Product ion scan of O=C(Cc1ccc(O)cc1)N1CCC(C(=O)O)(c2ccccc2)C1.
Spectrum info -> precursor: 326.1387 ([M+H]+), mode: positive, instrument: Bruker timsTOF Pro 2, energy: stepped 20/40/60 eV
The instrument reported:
(77.0388,8) C6H5+
(107.0494,82) C7H7O+
(117.0703,12) C9H9+
(129.0704,8) C10H9+
(146.0968,100) C10H12N+
(192.1028,44) C11H14NO2+
(280.1335,18) C18H18NO2+
(326.1392,86) C19H20NO4+
CCS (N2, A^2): 179.5
